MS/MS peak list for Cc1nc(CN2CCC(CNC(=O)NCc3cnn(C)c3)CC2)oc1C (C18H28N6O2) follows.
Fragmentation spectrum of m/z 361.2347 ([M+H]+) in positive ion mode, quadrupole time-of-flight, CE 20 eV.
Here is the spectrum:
over 30%: 250.156. 5 to 30%: 264.183 / 110.061. up to 5%: 361.235 / 141.103 / 153.103.
Ion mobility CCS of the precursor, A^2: 189.8
